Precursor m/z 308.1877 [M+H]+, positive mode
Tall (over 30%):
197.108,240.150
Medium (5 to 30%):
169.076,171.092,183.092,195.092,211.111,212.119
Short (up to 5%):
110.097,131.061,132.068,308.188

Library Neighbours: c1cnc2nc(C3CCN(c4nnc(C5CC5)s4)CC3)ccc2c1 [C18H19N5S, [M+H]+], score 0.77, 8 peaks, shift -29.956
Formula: C18H21N5
Smiles: c1cnc2nc(C3CCN(CCn4cccn4)CC3)ccc2c1
Name: 2-{1-[2-(1H-pyrazol-1-yl)ethyl]piperidin-4-yl}-1,8-naphthyridine
Instrument: Orbitrap ID-X
Collision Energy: 45% (normalized)
